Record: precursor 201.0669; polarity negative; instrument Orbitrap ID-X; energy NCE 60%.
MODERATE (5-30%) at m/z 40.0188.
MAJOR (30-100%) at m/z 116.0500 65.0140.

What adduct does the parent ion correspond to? [M-H]-. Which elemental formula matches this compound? C11H10N2O2. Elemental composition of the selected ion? C11H9N2O2-. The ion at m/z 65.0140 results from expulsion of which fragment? C8H8O2. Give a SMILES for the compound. O=C(O)c1cc(Cc2ccccc2)[nH]n1.
